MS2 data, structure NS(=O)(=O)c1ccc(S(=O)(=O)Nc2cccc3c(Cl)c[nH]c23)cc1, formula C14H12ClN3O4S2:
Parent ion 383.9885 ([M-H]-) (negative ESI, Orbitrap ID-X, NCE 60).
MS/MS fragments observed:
(156.0120, 999)
(172.0069, 583)
(77.9651, 369)
(79.9808, 329)
(241.0530, 223)
(240.0453, 198)
(93.0342, 103)
(164.0143, 101)
